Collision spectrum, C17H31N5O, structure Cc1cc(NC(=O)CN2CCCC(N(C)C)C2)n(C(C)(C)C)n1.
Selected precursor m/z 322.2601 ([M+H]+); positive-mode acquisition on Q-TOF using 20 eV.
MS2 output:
mz 221.1406 intensity 360
mz 266.1984 intensity 306
mz 277.2027 intensity 999
mz 322.2604 intensity 611
Collision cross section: 184.3
